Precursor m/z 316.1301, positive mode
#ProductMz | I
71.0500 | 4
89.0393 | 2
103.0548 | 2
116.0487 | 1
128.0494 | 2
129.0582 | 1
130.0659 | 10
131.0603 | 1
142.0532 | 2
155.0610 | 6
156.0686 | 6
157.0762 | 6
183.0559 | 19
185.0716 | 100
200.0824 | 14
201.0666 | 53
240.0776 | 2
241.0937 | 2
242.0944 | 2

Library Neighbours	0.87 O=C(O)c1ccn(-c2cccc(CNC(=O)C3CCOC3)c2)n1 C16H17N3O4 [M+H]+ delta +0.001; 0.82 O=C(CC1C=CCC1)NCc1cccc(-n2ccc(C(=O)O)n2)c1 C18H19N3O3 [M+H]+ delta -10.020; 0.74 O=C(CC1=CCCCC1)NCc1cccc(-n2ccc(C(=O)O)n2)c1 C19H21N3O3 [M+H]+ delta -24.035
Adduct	[M+H]+
Neutral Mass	315.1219
Candidate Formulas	C14H22NO5P (-2.3 ppm), C16H17N3O4 (+2.9 ppm), C12H23ClFNO5 (-6.5 ppm), C13H21N3O4S (-7.8 ppm); 44 CHNOPSFCl formulas within 10 ppm
Formula	C16H17N3O4
Precursor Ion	C16H18N3O4+
Fragments	201.0666 C11H9N2O2+; 200.0824 C11H10N3O+; 185.0716 C11H9N2O+; 183.0559 C11H7N2O+; 157.0762 C10H9N2+; 156.0686 C10H8N2+; 155.0610 C10H7N2+; 130.0659 C9H8N+
Smiles	O=C(O)c1ccn(-c2cccc(CNC(=O)C3CCCO3)c2)n1
Instrument	Bruker timsTOF Pro 2
Collision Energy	40 eV
Ccs	172.2
